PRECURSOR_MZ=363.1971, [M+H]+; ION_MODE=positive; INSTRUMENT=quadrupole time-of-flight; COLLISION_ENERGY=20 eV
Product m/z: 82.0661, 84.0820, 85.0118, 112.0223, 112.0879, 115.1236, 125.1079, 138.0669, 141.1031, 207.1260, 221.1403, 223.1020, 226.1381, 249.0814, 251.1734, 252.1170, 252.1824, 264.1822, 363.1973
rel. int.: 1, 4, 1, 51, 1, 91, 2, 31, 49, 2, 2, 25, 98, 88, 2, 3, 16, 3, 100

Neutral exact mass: 362.1889. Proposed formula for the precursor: C17H27N6OS+. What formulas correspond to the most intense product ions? 249.0814 C11H13N4OS+, 226.1381 C11H20N3S+, 115.1236 C6H15N2+. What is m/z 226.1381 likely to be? C11H20N3S+. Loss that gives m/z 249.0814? C6H14N2. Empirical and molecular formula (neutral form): C17H26N6OS. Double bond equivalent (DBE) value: 8. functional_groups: tertiary amine, urea, pyrrolidine, pyrazole, thiazole. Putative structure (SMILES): Cc1nn(C)cc1NC(=O)N1CCC(CN(C)Cc2scnc2C)C1.
